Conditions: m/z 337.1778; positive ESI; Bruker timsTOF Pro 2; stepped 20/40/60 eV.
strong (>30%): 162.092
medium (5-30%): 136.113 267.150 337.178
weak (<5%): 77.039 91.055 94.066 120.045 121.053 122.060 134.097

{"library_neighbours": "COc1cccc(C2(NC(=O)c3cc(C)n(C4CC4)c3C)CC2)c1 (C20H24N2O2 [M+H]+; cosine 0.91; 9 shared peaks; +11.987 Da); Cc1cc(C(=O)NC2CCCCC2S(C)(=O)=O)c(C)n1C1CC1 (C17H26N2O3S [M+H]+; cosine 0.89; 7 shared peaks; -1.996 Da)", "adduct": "[M+H]+", "formula": "C18H20N6O", "fragments": "267.150 C17H19N2O+; 162.092 C10H12NO+; 136.113 C9H14N+", "smiles": "Cc1cc(C(=O)Nc2ccc(Cc3nnn[nH]3)cc2)c(C)n1C1CC1", "name": "1-cyclopropyl-2,5-dimethyl-N-{4-[(1H-1,2,3,4-tetrazol-5-yl)methyl]phenyl}-1H-pyrrole-3-carboxamide"}
